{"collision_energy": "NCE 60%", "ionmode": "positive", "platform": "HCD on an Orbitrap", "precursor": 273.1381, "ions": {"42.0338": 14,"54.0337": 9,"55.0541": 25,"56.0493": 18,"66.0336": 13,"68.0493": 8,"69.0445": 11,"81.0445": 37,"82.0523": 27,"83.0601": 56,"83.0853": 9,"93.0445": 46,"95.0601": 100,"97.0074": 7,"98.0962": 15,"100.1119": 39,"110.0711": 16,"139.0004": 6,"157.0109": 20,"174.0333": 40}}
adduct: [M+H]+
neutral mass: 272.1307
precursor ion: C11H21N4O2S+
fragments: 95.0601 C5H7N2+, 93.0445 C5H5N2+, 83.0601 C4H7N2+
formula: C11H20N4O2S
rdbe: 4
groups: sulfonamide, piperidine, pyrazole
smiles: C1CCCC(C)N1S(=O)(=O)NCc1cn[nH]c1C
